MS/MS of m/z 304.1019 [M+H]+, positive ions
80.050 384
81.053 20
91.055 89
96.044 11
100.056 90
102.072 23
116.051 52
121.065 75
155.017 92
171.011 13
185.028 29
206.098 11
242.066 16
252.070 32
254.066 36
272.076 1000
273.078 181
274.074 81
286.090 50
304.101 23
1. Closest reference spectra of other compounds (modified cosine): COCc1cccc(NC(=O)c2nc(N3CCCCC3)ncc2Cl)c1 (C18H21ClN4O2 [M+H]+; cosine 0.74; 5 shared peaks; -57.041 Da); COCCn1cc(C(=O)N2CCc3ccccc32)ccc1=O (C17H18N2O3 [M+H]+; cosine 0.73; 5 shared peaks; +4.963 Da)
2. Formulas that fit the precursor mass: C13H18FNO4S (+1.9 ppm), C8H13F4N5O3 (-2.7 ppm), C9H23ClN3O2PS (+3.0 ppm), C13H13N5O4 (-7.0 ppm), C13H19ClFN3S (-8.6 ppm); 43 CHNOPSFCl formulas within 10 ppm
3. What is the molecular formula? C13H18FNO4S
4. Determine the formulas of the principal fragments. 272.076 C12H15FNO3S+, 155.017 C7H7O2S+, 80.050 C5H6N+
5. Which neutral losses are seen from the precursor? CH4O (methanol) to 272.076
6. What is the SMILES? COCc1cccc(S(=O)(=O)N2CC(F)CC2CO)c1
7. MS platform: Bruker timsTOF Pro 2
8. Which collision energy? 20 eV
9. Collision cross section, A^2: 162.5
